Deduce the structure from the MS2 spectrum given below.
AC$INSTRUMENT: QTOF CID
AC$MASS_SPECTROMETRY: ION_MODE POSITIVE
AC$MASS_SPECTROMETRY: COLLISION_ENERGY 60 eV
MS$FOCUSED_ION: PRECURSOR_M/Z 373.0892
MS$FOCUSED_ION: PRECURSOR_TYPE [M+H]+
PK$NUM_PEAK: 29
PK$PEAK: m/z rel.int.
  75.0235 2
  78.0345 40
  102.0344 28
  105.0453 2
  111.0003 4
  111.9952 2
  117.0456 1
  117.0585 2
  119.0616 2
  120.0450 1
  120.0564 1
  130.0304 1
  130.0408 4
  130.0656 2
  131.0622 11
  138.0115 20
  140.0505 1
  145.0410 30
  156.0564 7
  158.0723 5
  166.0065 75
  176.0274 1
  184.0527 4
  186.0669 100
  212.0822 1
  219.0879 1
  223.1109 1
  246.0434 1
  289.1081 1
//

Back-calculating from [M+H]+, 373.0892 - 1.0073 yields a neutral mass of 372.0819 Da.
Tolerance 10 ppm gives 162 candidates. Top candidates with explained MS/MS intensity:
C18H17ClN4OS +2.1 ppm, 100%
C16H16N6OS2 -2.1 ppm, 100%
C10H13ClN10O4 +2.5 ppm, 100%
Coverage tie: C18H17ClN4OS and C16H16N6OS2. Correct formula C18H17ClN4OS, mass error +2.1 ppm, RDBE 12.
Taking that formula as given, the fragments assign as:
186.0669 C10H8N3O+, loss of C8H10ClNS
156.0564 C9H6N3+, loss of C9H12ClNOS
111.0003 C6H4Cl+, loss of C12H14N4OS
102.0344 C7H4N+, loss of C11H14ClN3OS
78.0345 C5H4N+, loss of C13H14ClN3OS
Our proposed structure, CSCc1cc(NC(=O)c2cnn(-c3ccccn3)c2C)ccc1Cl, matches the formula C18H17ClN4OS.
